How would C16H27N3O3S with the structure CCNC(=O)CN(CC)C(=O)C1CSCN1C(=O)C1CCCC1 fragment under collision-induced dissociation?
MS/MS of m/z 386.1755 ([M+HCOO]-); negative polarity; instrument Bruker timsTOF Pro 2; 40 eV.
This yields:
112.077:56.5 [C6H10NO-]
129.104:31.4 [C6H13N2O-]
140.106:8.8
152.060:23.3 [C7H8N2O2-]
155.145:3.4
164.073:19.9 [C9H10NO2-]
181.098:100.0 [C9H13N2O2-]
198.126:8.1 [C9H16N3O2-]
199.066:5.5
209.128:5.8 [C11H17N2O2-]
294.181:42.5 [C15H24N3O3-]
339.105:5.4
CCS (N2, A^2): 187.8
